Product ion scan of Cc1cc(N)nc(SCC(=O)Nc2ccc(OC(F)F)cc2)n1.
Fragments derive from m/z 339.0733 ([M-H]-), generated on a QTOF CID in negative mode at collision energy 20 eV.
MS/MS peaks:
72.976 51 C2HOS-
106.041 55 C5H4N3-
180.024 221 C7H6N3OS-
265.091 999
339.075 78 C14H13F2N4O2S-
